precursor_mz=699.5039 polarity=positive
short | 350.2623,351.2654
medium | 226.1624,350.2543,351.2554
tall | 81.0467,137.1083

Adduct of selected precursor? [2M+H]+. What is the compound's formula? C18H31N5O2. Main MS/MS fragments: 350.2543 C18H32N5O2+; 137.1083 C8H13N2+; 81.0467 C4H5N2+. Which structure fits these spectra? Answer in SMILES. COC1CNC(C(=O)N2CCN(Cc3cnn(C(C)(C)C)c3)CC2)C1. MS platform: Bruker timsTOF Pro 2. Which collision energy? 60 eV. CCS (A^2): 268.5.
